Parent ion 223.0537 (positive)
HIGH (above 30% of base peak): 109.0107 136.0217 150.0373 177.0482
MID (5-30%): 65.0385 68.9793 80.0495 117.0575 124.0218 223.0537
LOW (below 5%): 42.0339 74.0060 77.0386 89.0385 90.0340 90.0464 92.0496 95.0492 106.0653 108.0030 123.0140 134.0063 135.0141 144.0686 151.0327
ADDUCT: [M+H]+
FORMULA: C10H10N2O2S
FRAGMENTS: 177.0482 C9H9N2S+, 68.9793 C3HS+, 65.0385 C5H5+
NEUTRAL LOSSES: CH2O2 (formic acid (or H2O + CO)) to 177.0482
SMILES: Cc1nc(-c2cc(C(=O)O)n(C)c2)cs1
INSTRUMENT: Orbitrap ID-X, MSn scans merged into one pseudo-MS2
COLLISION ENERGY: merged NCE 20/30/40/60
